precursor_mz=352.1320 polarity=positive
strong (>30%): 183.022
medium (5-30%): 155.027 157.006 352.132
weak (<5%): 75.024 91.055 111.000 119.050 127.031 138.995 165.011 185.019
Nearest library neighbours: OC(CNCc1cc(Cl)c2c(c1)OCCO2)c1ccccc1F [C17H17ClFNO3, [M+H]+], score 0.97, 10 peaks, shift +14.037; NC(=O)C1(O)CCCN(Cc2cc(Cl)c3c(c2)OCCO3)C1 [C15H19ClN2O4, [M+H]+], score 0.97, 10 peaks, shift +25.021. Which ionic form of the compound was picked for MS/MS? [M+H]+. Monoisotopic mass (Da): 351.1237. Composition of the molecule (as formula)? C18H22ClNO4. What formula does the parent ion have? C18H23ClNO4+. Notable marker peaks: 91.055 = benzyl/tropylium. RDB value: 8. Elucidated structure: O=C(O)C1CC2CCCCC2N1Cc1cc(Cl)c2c(c1)OCCO2. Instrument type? Bruker timsTOF Pro 2. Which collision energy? 20/40/60 eV combined. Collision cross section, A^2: 179.6.
